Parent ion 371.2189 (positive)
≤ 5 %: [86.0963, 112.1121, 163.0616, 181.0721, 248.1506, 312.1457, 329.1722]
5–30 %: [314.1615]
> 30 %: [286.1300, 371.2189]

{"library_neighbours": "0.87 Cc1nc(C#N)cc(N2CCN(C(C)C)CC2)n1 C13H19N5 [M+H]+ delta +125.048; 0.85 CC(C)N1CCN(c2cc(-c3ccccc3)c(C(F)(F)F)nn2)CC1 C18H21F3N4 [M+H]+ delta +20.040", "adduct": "[M+H]+", "formula": "C19H26N6O2", "smiles": "COc1ccc(NC(=O)c2cnc(N3CCN(C(C)C)CC3)nc2N)cc1", "instrument": "Orbitrap ID-X", "collision_energy": "NCE 20%"}
